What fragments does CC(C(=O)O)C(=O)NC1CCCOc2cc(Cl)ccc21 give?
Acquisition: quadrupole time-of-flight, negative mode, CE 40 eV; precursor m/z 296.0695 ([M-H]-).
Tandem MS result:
MAJOR, > 30 % at m/z 126.9961 [C6H4ClO-]; 154.0066 [C7H5ClNO-]; 168.0224 [C8H7ClNO-]; 175.0636 [C10H9NO2-]; 179.0263 [C10H8ClO-].
MODERATE, 5–30 % at m/z 72.0441 [C3H6NO-]; 143.0511 [C10H7O-].
MINOR, ≤ 5 % at m/z 91.0172; 181.0443 [C10H10ClO-].
CCS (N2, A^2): 238.4
